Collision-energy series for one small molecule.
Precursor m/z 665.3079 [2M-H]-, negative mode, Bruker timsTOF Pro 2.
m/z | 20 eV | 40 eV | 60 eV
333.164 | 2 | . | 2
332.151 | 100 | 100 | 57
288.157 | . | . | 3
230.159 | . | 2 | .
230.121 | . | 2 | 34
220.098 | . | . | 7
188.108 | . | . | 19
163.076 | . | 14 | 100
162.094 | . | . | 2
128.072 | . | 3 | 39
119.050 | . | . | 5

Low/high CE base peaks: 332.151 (C18H22NO5-) / 163.076 (C10H11O2-).
formula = C18H23NO5
smiles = CC1(C)Cc2cccc(OCC(=O)N3CCCC(C(=O)O)C3)c2O1
